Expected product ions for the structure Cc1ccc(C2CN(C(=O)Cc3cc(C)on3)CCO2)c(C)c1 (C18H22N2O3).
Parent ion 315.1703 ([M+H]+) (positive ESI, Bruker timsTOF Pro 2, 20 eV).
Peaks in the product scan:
167.082 100
192.139 44
297.161 37
315.171 26
174.129 19
168.066 9
123.056 4
157.102 4
200.108 3
145.102 2
159.105 2
218.119 2
124.040 2
CCS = 177.0
